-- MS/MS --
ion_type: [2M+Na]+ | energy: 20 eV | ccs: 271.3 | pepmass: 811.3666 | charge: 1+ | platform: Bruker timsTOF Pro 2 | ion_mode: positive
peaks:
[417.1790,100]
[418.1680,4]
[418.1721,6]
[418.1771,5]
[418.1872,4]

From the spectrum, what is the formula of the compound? C23H26N2O4. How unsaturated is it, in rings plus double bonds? 12.
